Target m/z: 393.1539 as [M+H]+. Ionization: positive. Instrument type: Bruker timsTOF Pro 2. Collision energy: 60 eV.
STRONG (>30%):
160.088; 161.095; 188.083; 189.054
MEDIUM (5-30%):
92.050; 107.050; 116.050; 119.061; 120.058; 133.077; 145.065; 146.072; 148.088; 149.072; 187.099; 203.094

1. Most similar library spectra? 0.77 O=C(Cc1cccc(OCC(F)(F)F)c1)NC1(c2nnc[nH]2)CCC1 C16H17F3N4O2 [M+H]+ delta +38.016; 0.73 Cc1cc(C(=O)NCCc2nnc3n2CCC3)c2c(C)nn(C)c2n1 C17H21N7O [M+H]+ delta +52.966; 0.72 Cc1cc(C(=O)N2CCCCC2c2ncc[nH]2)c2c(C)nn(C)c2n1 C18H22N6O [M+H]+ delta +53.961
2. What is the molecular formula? C19H19F3N4O2
3. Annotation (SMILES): Cc1nc2c(cc1C(=O)NCc1ccc(OCC(F)(F)F)cc1)c(C)nn2C
